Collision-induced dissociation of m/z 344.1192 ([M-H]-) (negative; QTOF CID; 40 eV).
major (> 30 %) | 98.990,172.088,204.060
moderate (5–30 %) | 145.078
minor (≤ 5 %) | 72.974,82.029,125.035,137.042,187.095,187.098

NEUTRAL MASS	345.1259
FORMULA	C16H19N5O2S
GROUPS	amide, lactam, thioether, benzene ring
NAME	2-{[4-(2-ethylphenyl)-4H-1,2,4-triazol-3-yl]sulfanyl}-N-(5-oxopyrrolidin-3-yl)acetamide
SMILES	c1cccc(-n2cnnc2SCC(=O)NC2CNC(=O)C2)c1CC
